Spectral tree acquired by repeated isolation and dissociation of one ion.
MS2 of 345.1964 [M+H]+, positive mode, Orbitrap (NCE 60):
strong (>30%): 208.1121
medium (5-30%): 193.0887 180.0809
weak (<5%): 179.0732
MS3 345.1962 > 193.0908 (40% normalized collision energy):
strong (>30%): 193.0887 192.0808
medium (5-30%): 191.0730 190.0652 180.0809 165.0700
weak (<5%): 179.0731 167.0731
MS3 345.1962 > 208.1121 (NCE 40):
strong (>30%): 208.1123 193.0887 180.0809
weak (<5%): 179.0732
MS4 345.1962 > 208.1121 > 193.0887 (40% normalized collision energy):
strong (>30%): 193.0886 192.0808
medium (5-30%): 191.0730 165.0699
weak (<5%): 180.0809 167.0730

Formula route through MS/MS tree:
C23H25N2O+ -(C8H11NO)-> C15H14N+ -(CH3)-> C14H11N+
FORMULA	C23H24N2O
SMILES	CCn1c2ccccc2c2cc(CNCc3ccccc3OC)ccc21
NAME	HLCL-61
